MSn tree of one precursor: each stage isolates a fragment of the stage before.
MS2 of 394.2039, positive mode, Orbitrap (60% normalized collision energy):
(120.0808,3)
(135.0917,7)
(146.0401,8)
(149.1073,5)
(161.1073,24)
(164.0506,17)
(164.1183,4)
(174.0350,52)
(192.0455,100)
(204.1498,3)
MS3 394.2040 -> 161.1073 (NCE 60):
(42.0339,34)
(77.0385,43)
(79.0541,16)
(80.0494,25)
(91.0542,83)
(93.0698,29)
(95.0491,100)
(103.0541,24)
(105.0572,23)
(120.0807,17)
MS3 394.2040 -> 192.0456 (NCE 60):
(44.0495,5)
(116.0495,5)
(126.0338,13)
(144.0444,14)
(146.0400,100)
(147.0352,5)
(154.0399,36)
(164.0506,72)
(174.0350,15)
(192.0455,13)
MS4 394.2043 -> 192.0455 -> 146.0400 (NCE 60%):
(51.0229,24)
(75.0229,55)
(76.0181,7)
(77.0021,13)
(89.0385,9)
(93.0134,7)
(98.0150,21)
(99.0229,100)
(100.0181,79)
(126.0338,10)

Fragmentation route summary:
C22H25FN5O+ -(C12H12FN3O)-> C10H13N2+
C22H25FN5O+ -(C9H19FN4)-> C13H6NO+
{"adduct": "[M+H]+", "formula": "C22H24FN5O", "smiles": "Cc1nc(C2CCN(C(=O)c3cc(F)cc4cccnc34)CC2)c2n1CCNC2"}
